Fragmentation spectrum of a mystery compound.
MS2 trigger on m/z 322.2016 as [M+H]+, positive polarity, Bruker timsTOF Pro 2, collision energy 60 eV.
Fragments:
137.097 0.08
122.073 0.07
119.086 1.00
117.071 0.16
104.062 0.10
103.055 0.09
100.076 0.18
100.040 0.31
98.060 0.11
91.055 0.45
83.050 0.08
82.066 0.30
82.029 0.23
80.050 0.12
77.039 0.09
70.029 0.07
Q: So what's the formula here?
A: C18H27NO4
Q: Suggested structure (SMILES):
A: c1(C)c(C)cc(C)cc1OCCC(=O)N1CC(OC)CC1CO
